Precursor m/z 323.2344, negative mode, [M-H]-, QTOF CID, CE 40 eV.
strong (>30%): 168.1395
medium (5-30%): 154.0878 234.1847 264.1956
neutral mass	324.2413
candidate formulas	C11H32N8OS (-0.9 ppm), C18H32N2O3 (+1.2 ppm), C16H29FN6 (-6.5 ppm), C18H32F4 (-7.2 ppm), C13H30F2N6O (-10.0 ppm); 13 CHNOPSFCl formulas within 10 ppm
formula	C18H32N2O3
fragments	264.1956 C16H26NO2-; 234.1847 C15H24NO-; 168.1395 C10H18NO-; 154.0878 C8H12NO2-
smiles	CC1(C)CCCC(CC(=O)NC(CC(N)=O)C2CCOCC2)C1
